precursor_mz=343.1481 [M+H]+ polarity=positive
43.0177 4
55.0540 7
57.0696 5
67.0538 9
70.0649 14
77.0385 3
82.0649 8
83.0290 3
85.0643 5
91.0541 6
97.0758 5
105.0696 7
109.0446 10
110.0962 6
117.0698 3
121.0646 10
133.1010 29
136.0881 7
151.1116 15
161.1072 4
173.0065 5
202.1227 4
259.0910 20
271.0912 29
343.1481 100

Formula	C16H23FN2O3S
Diagnostic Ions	109.0446 = fluorobenzyl, 70.0649 = pyrrolinium (proline/pyrrolidine immonium)
Groups	tertiary amine; sulfonamide; benzene ring; pyrrolidine; aryl fluoride
Smiles	Cc1cc(F)ccc1S(=O)(=O)NC1CCN(C2CCOCC2)C1
Instrument	Orbitrap ID-X, MSn scans merged into one pseudo-MS2
Collision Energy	merged NCE 20/30/40/45/60
